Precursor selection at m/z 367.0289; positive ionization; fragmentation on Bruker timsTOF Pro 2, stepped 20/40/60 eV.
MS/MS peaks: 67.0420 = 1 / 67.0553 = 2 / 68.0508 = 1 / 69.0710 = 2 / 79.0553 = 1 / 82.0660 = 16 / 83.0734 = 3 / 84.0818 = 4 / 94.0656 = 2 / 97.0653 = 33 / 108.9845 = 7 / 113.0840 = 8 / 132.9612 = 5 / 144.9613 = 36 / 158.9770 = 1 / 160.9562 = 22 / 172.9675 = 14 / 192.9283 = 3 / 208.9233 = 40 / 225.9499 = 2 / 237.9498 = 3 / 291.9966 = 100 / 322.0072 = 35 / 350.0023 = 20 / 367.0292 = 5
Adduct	[M+H]+
Formula	C13H16Cl2N2O4S
Smiles	NC(=O)C1(CNS(=O)(=O)c2ccc(Cl)cc2Cl)CCOCC1
